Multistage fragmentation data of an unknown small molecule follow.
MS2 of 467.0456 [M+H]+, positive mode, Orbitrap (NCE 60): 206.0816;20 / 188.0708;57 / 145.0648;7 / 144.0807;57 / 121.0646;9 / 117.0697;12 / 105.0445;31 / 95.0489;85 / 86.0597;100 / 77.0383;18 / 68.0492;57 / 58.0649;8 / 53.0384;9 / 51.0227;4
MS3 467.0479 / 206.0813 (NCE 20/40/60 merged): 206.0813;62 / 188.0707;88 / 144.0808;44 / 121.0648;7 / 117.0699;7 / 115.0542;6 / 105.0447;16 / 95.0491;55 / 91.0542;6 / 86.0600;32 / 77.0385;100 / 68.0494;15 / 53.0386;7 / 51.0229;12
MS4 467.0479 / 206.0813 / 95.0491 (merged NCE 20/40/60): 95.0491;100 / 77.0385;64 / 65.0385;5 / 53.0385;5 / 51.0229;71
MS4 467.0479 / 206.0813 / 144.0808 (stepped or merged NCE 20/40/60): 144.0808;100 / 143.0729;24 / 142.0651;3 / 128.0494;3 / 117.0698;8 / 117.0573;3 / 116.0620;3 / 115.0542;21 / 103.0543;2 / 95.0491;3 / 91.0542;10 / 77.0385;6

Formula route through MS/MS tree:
C19H20IN2O4+, minus C8H8INO gives C11H12NO3+, minus C5H5NO2 gives C6H7O+
C19H20IN2O4+, minus C8H8INO gives C11H12NO3+, minus CH2O3 gives C10H10N+
FORMULA	C19H19IN2O4
SMILES	Cc1cc(I)ccc1NC(=O)C1CC(O)CN1C(=O)Oc1ccccc1
